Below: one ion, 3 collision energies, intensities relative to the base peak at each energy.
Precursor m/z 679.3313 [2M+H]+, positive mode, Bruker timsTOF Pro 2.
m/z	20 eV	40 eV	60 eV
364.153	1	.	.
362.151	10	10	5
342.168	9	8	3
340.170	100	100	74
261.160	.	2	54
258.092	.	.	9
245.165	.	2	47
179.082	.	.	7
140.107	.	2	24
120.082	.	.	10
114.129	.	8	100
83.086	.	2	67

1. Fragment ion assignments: 245.165 C15H21N2O+, 140.107 C8H14NO+, 120.082 C8H10N+, 114.129 C7H16N+, 83.086 C6H11+
2. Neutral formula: C16H25N3O3S
3. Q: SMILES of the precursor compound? CNS(=O)(=O)c1ccc(CNC(=O)N(C)CC2CCCC2)cc1
4. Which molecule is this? 3-(cyclopentylmethyl)-3-methyl-1-{[4-(methylsulfamoyl)phenyl]methyl}urea
